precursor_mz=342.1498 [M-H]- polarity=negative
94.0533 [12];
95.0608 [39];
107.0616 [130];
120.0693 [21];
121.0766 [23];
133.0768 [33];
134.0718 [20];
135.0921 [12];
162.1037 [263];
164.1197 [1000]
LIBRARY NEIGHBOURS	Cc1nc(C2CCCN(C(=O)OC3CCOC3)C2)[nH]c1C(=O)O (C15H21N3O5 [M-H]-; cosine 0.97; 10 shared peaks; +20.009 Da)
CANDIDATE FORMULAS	C23H21NO2 (-0.4 ppm), C15H25N3O4S (+1.5 ppm), C18H22ClN5 (+2.0 ppm), C14H27ClFNO5 (+2.6 ppm); 50 CHNOPSFCl formulas within 10 ppm
FORMULA	C15H25N3O4S
PRECURSOR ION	C15H24N3O4S-
FRAGMENTS	164.1197 C9H14N3-; 162.1037 C9H12N3-; 133.0768 C8H9N2-; 107.0616 C6H7N2-; 95.0608 C5H7N2-
GROUPS	carboxylic acid; sulfonamide; piperidine; imidazole
SMILES	Cc1nc(C2CCCN(S(=O)(=O)CCC(C)C)C2)[nH]c1C(=O)O
INSTRUMENT	Bruker timsTOF Pro 2
COLLISION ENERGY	60 eV
CCS	174.8
